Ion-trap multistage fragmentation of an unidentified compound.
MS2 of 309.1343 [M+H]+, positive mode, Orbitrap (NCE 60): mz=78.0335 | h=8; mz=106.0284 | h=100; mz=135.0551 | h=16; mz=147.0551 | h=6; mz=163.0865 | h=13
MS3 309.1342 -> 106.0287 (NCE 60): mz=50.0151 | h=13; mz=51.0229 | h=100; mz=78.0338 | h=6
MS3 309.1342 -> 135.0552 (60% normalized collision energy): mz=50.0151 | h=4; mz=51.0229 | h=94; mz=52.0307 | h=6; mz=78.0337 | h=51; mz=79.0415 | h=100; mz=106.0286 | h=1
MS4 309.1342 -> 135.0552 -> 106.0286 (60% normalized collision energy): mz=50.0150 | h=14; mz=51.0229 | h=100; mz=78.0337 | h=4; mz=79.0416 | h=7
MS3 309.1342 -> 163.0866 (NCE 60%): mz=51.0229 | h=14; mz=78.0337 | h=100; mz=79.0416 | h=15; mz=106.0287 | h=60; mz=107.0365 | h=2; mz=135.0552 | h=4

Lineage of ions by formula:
C17H17N4O2+ -(C11H13N3O)-> C6H4NO+
C17H17N4O2+ -(C10H10N2O)-> C7H7N2O+ -(CH3N)-> C6H4NO+
C17H17N4O2+ -(C8H6N2O)-> C9H11N2O+
Question: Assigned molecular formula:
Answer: C17H16N4O2
Question: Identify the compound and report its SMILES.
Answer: c1cccc2ncn(CCCNC(=O)c3ccncc3)c(=O)c12
